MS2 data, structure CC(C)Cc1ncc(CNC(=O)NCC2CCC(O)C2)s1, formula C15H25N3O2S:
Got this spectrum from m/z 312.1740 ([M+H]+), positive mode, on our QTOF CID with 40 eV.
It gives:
81.0702: 9; 88.0216: 6; 98.0063: 5; 98.0968: 3; 99.0140: 3; 112.0222: 36; 142.0692: 42; 154.0203: 11; 154.0689: 13; 155.0274: 8; 197.0749: 100; 199.0713: 6
